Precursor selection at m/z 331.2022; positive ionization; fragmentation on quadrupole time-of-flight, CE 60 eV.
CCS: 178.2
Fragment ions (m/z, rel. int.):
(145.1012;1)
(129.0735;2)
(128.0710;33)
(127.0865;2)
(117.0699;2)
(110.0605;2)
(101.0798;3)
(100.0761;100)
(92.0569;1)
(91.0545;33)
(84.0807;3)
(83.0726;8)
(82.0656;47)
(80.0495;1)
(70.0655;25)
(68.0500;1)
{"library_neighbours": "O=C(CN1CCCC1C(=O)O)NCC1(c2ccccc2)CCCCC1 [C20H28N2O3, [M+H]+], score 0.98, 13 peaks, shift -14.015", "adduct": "[M+H]+", "formula": "C19H26N2O3", "fragments": "128.0710 C6H10NO2+; 100.0761 C5H10NO+; 91.0545 C7H7+; 82.0656 C5H8N+; 70.0655 C4H8N+", "rdbe": "8", "smiles": "c1ccccc1C1(CNC(=O)CN2CCCC2C(=O)O)CCCC1"}
